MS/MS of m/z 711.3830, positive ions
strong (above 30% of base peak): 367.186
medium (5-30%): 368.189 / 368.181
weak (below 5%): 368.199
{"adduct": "[2M+Na]+", "formula": "C17H24N6O2", "precursor_ion": "C34H48N12NaO4+", "instrument": "Bruker timsTOF Pro 2", "collision_energy": "20/40/60 eV combined", "ccs": "262.1"}
